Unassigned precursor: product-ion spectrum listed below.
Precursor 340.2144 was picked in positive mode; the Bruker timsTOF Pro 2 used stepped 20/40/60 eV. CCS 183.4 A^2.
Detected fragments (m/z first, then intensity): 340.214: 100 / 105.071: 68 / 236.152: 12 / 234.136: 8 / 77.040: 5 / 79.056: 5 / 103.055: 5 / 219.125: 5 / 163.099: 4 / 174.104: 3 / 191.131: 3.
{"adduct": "[M+H]+", "formula": "C19H25N5O", "groups": "amide, secondary amine, aniline nitrogen, benzene ring, pyrrolidine, pyrimidine", "smiles": "Cc1ccc(CNC2CCN(c3nc(C(N)=O)nc(C)c3C)C2)cc1"}
